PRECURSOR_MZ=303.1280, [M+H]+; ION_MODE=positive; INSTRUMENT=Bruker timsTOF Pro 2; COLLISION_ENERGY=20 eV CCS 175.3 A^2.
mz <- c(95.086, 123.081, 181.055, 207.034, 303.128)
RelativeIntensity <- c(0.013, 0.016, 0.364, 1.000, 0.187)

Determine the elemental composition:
C15H18N4OS
Structure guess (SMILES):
Cn1cc(-c2csc(NC(=O)CC3=CCCCC3)n2)cn1
